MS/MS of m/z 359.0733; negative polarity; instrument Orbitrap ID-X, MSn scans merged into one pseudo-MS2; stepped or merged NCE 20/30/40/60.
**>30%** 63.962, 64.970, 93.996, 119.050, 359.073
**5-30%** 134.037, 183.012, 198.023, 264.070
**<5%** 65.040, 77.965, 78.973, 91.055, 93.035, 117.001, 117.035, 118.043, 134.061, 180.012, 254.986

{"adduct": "[M-H]-", "formula": "C14H20N2O5S2", "smiles": "c1cc2c(c(S(=O)(=O)N3CCC(S(=O)(=O)NC)CC3)c1)OCC2"}
